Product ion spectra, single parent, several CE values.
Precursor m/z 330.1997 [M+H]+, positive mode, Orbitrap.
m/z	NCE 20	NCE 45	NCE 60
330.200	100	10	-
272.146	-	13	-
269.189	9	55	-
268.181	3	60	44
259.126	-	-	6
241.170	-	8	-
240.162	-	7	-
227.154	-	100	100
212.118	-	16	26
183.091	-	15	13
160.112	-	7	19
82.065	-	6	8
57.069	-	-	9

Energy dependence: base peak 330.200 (C19H28N3S+) at low CE -> 227.154 (C15H19N2+) at high CE.
Major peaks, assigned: 272.146 C17H22NS+; 269.189 C17H23N3+; 268.181 C17H22N3+; 227.154 C15H19N2+; 212.118 C13H14N3+; 183.091 C12H11N2+; 160.112 C11H14N+
Formula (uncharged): C19H27N3S
Molecular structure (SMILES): CCSC1=NC2(CCNCC2)N=C1c1ccc(C(C)(C)C)cc1
